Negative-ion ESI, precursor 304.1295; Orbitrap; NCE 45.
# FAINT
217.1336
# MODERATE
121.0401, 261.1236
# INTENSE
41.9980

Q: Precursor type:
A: [M-H]-
Q: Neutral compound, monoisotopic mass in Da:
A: 305.1376
Q: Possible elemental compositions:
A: C15H19N3O4 (-2.6 ppm), C15H22ClF2NO (+3.2 ppm), C15H25ClFNS (-4.1 ppm); 12 CHNOPSFCl formulas within 5 ppm
Q: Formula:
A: C15H19N3O4
Q: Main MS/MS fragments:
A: 261.1236 C14H17N2O3-; 121.0401 C6H5N2O-; 41.9980 CNO-
Q: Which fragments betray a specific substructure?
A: 41.9980 = cyanate
Q: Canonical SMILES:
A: O=C(N)c1ccc(C(=O)N2CCC(CCC(=O)O)CC2)nc1
